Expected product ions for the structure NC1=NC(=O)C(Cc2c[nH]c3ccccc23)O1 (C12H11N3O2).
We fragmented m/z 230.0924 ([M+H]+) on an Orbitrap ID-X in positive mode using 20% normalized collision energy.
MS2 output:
strong (>30%): 170.060
medium (5-30%): 130.065
weak (<5%): 187.087 213.066 230.091
